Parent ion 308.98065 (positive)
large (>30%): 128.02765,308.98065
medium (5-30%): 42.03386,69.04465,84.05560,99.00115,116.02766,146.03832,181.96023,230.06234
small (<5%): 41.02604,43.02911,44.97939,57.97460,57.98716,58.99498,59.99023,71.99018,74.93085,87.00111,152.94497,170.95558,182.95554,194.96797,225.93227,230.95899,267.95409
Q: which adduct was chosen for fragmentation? [M+H]+. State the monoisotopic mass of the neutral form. 307.9731. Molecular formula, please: C11H9BrN4S. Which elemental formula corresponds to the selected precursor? C11H10BrN4S+. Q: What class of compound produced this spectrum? Organosulfur compounds > Thioethers > Aryl thioethers. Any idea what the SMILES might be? Cc1nnc2n1N=C(c1ccc(Br)cc1)CS2. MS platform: Orbitrap ID-X. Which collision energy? NCE 20/30/60 merged.
